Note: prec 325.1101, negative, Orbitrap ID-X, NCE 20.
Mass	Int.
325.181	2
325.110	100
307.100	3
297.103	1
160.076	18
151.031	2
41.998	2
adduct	[M-H]-
candidate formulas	C10H12F2N10O (+3.1 ppm), C19H19ClN2O (-3.7 ppm), C10H20F2N6S2 (+4.5 ppm); 30 CHNOPSFCl formulas within 5 ppm
formula	C19H19ClN2O
smiles	c1(C2CC2C(=O)NN=C(CC)c2cccc(Cl)c2)ccccc1
